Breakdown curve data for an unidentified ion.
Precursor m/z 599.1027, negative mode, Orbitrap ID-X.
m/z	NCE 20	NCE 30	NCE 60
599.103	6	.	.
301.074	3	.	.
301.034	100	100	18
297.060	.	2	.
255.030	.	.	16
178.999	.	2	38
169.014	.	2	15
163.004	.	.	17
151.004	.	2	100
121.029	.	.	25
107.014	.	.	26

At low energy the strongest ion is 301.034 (C15H9O7-), but at high energy 151.004 (C7H3O4-) outgrows it.
How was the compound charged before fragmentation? [M-H]-. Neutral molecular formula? C28H24O15. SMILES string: C(=O)(OC1C(Oc2c(-c3ccc(O)c(O)c3)oc3cc(O)cc(O)c3c2=O)OC(C)C(O)C1O)c1cc(O)c(O)c(O)c1. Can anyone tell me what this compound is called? 2''-O-Galloylquercitrin.
